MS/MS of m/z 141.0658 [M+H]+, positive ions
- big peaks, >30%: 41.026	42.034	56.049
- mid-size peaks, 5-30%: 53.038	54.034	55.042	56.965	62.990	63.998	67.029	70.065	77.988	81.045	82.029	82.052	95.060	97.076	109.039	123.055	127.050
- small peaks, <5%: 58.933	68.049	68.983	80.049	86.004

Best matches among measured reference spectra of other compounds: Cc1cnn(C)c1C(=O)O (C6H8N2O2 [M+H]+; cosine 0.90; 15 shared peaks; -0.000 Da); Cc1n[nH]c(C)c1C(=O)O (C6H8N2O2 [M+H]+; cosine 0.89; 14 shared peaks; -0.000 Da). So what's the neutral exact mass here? 140.0586. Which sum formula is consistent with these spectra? C6H8N2O2. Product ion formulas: 97.076 C5H9N2+; 95.060 C5H7N2+; 82.052 C4H6N2+; 81.045 C4H5N2+; 67.029 C3H3N2+. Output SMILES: Cc1cc(C(=O)O)n(C)n1. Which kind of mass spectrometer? Orbitrap ID-X. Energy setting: NCE 60.
